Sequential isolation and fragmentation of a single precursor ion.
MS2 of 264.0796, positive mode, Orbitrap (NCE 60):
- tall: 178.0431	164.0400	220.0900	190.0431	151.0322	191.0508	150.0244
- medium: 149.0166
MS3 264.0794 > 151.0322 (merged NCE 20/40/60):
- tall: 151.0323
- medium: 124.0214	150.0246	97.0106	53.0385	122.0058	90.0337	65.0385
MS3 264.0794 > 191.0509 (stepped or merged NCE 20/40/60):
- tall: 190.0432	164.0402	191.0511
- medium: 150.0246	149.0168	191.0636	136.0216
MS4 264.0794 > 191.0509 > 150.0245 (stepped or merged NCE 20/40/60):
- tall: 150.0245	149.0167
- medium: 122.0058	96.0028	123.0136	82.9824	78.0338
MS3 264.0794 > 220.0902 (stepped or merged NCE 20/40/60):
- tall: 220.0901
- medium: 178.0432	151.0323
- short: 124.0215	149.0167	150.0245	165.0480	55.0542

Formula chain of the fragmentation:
C12H14N3O2S+ -(C5H7NO2)-> C7H7N2S+
C12H14N3O2S+ -(C3H5O2)-> C9H9N3S+ -(C2H3N)-> C7H6N2S+
C12H14N3O2S+ -(CO2)-> C11H14N3S+
{"adduct": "[M+H]+", "formula": "C12H13N3O2S", "name": "1-{6-methylthieno[2,3-d]pyrimidin-4-yl}pyrrolidine-2-carboxylic acid", "smiles": "N1(c2ncnc3sc(C)cc23)CCCC1C(=O)O"}
